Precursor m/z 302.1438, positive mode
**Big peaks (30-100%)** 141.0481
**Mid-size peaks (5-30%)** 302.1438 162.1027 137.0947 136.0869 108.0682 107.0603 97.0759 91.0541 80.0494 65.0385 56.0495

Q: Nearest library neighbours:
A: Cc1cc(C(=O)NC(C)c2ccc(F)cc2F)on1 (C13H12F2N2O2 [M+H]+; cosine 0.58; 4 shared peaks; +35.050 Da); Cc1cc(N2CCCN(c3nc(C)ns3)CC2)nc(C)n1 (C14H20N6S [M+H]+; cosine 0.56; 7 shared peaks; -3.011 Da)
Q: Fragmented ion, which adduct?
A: [M+H]+
Q: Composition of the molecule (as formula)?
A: C15H19N5S
Q: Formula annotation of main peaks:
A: 137.0947 C7H11N3+, 136.0869 C7H10N3+, 108.0682 C6H8N2+, 107.0603 C6H7N2+, 91.0541 C7H7+
Q: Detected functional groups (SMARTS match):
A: aniline nitrogen; benzene ring
Q: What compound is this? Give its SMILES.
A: n1c(C)cnc(C)c1N(C)NC(=S)Nc1ccc(C)cc1
Q: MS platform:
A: Orbitrap ID-X, MSn scans merged into one pseudo-MS2
Q: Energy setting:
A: merged NCE 20/30/40/60
